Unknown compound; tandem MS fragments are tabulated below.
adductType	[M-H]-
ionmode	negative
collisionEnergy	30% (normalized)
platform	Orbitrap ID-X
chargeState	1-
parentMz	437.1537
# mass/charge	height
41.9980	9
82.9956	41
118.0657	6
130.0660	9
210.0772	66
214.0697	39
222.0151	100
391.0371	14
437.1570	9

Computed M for [M-H]-: 437.1537 + 1.0073 = 438.1610
116 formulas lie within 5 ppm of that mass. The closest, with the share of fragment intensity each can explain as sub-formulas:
C14H24F2N8O4S +0.1 ppm, 95%
C24H26N2O4S -0.8 ppm, 95%
C19H27ClN6O2S +1.1 ppm, 95%
C18H27N6O3PS +1.6 ppm, 95%
Rather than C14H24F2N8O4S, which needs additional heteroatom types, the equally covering C24H26N2O4S is selected (-0.8 ppm, RDBE 13).
The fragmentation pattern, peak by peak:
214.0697 C13H12NS-, loss of C11H13NO4
210.0772 C10H12NO4-, loss of C14H13NS
130.0660 C9H8N-, loss of C15H17NO4S
118.0657 C8H8N-, loss of C16H17NO4S
82.9956 C4H3S-, loss of C20H22N2O4
41.9980 CNO-, loss of C23H25NO3S; cyanate
Substructure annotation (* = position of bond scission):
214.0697 *C(c1cccs1)N1CCc2ccccc21
210.0772 *NC(=O)c1cc(OC)c(OC)c(OC)c1
130.0660 *C(*)N1CCc2ccccc21
118.0657 *N1CCc2ccccc21
Structure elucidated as COc1cc(C(=O)NCC(c2cccs2)N2CCc3ccccc32)cc(OC)c1OC; its formula is C24H26N2O4S.
